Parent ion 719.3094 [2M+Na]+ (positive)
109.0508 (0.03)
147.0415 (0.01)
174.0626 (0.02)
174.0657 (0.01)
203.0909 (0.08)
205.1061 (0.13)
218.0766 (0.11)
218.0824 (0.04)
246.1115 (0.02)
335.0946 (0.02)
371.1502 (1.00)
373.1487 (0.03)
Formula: C17H21FN4O3
Q: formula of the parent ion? C34H42F2N8NaO6+
Note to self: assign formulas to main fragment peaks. 205.1061 C8H14N4NaO+
Suggested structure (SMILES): Cc1ccc(F)c(OCC(=O)N(C)CC2OCCC2c2ncn[nH]2)c1
Identify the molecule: 2-(2-fluoro-5-methylphenoxy)-N-methyl-N-{[(2S,3S)-3-(1H-1,2,4-triazol-5-yl)oxolan-2-yl]methyl}acetamide
Instrument: Bruker timsTOF Pro 2
Energy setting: 60 eV
Collision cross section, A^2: 254.2
